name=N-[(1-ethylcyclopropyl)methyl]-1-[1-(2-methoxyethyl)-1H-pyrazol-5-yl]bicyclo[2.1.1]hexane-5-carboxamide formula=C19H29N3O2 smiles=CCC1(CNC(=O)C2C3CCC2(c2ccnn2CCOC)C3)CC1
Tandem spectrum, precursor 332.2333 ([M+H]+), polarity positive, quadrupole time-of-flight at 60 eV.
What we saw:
159.092|0.45 C10H11N2+ / 157.076|0.61 C10H9N2+ / 145.078|0.58 C9H9N2+ / 133.076|1.00 C8H9N2+ / 131.066|0.95 / 130.066|0.72 C9H8N+ / 119.062|0.82 C7H7N2+ / 117.058|0.51 C8H7N+ / 106.065|0.47 C7H8N+ / 81.045|0.39 C4H5N2+ / 77.039|0.53 C6H5+
